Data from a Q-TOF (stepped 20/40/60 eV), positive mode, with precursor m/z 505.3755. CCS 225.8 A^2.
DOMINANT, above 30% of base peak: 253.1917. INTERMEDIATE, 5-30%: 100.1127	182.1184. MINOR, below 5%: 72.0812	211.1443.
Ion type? [2M+H]+. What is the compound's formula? C14H24N2O2. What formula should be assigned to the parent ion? C28H49N4O4+. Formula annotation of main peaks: 253.1917 C14H25N2O2+; 182.1184 C10H16NO2+; 100.1127 C6H14N+; 72.0812 C4H10N+. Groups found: amide, lactam. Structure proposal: CCCN(C(=O)C1CC(=O)N(C(C)C)C1)C1CC1. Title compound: N-cyclopropyl-5-oxo-1-(propan-2-yl)-N-propylpyrrolidine-3-carboxamide.
